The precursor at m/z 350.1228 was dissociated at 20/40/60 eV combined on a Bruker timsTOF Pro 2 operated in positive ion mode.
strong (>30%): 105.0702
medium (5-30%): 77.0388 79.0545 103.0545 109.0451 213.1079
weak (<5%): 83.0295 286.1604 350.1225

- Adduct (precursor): [M+H]+
- Monoisotopic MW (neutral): 349.1148
- Provide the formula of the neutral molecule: C18H20FNO3S
- Assign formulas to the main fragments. 109.0451 C7H6F+, 105.0702 C8H9+, 77.0388 C6H5+
- how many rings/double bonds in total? 9
- SMILES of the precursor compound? Cc1ccccc1CS(=O)(=O)CC(=O)N(C)Cc1ccccc1F
